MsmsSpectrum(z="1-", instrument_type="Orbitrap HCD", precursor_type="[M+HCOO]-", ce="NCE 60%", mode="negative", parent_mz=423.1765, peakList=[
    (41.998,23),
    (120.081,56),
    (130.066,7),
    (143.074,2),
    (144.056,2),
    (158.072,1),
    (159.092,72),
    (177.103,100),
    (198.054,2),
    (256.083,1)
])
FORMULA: C20H22N6O2
SMILES: Cc1cccc(C)c1NC(=O)CNC(=O)NCc1ccnc(-n2ccnc2)c1
